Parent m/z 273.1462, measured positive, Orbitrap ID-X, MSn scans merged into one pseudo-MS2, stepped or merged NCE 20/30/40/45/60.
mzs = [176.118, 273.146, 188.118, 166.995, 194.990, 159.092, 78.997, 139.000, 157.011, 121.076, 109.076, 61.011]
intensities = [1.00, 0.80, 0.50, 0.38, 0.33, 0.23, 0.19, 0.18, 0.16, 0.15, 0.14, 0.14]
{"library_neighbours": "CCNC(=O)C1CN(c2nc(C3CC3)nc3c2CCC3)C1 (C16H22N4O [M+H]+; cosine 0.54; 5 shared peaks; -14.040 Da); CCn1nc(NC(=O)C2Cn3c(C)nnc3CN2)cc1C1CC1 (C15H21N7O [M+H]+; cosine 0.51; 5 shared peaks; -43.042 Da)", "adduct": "[M+H]+", "formula": "C13H16N6O", "smiles": "C1(c2nc3c(c(NCc4n[nH]c(=O)[nH]4)n2)CCC3)CC1"}
